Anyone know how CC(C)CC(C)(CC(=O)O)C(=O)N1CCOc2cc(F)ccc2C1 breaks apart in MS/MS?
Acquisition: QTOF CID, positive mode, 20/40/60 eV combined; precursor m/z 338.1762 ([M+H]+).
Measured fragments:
320.1662 ... 100 <C18H23FNO3+>, 196.1338 ... 51, 292.1710 ... 32 <C17H23FNO2+>, 151.0556 ... 29 <C9H8FO+>, 194.0619 ... 25 <C10H9FNO2+>, 123.0610 ... 25 <C8H8F+>, 168.0824 ... 24 <C9H11FNO+>, 125.0404 ... 21 <C7H6FO+>, 168.1388 ... 20 <C10H18NO+>, 83.0856 ... 17 <C6H11+>, 338.1753 ... 10 <C18H25FNO4+>, 97.0452 ... 6 <C6H6F+>, 70.0286 ... 5 <C3H4NO+>, 194.1184 ... 5, 166.0671 ... 5 <C9H9FNO+>, 86.0601 ... 5 <C4H8NO+>, 214.1440 ... 4 <C11H20NO3+>, 112.0763 ... 4 <C6H10NO+>, 109.0452 ... 4 <C7H6F+>, 77.0390 ... 3 <C6H5+>
